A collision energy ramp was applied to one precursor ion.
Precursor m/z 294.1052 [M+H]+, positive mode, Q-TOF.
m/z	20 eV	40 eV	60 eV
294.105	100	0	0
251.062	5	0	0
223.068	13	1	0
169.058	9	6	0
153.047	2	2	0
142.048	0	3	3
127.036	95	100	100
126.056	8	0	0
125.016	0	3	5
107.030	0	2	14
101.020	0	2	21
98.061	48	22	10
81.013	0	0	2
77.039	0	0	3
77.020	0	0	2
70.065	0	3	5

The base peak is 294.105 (C14H14F2N3O2+) when the collision energy is low and 127.036 (C7H5F2+) when it is high.
Fragments	223.068 C11H9F2N2O+; 127.036 C7H5F2+; 107.030 C7H4F+; 98.061 C5H8NO+
Formula	C14H13F2N3O2
Smiles	CN1CC(c2nc(Cc3ccc(F)cc3F)no2)CC1=O
